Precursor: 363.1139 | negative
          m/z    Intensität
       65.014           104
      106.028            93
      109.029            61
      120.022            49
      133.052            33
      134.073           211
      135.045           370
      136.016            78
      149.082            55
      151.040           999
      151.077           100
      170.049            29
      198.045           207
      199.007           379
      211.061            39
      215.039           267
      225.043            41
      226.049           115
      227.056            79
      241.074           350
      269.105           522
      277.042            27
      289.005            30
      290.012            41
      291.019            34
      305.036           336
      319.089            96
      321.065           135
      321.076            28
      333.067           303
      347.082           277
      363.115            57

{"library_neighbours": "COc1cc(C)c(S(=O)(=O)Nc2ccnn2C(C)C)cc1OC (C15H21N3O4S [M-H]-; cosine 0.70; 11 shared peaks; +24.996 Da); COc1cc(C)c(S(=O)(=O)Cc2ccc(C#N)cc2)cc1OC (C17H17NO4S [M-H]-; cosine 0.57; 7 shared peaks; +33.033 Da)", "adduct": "[M-H]-", "formula": "C16H20N4O4S", "fragments": "347.082 C15H15N4O4S-; 333.067 C14H13N4O4S-; 305.036 C12H9N4O4S-; 199.007 C8H7O4S-; 135.045 C8H7O2-", "groups": "methoxy, nitrile, sulfonamide, benzene ring, pyrazole", "smiles": "COc1cc(C)c(S(=O)(=O)Nc2nn(C(C)C)cc2C#N)cc1OC", "instrument": "Bruker timsTOF Pro 2", "collision_energy": "40 eV", "ccs": "185.7"}
